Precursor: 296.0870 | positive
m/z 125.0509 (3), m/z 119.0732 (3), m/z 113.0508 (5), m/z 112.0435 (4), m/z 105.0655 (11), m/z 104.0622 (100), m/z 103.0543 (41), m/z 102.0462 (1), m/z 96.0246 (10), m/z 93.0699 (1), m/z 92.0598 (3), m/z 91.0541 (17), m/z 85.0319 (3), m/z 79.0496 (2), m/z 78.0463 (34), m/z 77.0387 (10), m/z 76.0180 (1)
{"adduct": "[M+H]+", "neutral_mass": "295.0791", "formula": "C13H14FN3O2S", "groups": "sulfonamide; benzene ring; pyridine; aryl fluoride", "smiles": "NS(=O)(=O)Cc1ccc(CNc2ncccc2F)cc1", "name": "(4-{[(3-fluoropyridin-2-yl)amino]methyl}phenyl)methanesulfonamide", "instrument": "Bruker timsTOF Pro 2", "collision_energy": "60 eV", "ccs": "157.8"}
